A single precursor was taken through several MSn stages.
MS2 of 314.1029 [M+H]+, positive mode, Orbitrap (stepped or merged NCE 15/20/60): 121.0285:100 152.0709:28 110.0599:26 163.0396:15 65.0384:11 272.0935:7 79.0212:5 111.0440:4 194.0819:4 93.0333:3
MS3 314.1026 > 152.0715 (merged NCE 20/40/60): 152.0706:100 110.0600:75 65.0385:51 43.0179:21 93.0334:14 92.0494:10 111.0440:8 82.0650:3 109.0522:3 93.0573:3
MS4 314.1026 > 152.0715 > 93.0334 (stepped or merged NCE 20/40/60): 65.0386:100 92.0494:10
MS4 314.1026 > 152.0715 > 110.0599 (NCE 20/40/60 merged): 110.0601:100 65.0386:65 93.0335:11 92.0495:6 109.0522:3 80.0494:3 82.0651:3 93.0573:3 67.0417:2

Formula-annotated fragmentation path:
C17H16NO5+ -(C9H6O3)-> C8H10NO2+ -(C2H5NO)-> C6H5O+
C17H16NO5+ -(C9H6O3)-> C8H10NO2+ -(C2H2O)-> C6H8NO+
FORMULA: C17H15NO5
SMILES: CC(=O)Nc1ccc(OC2(C)OC(=O)c3ccccc3O2)cc1
NAME: Parcetasal
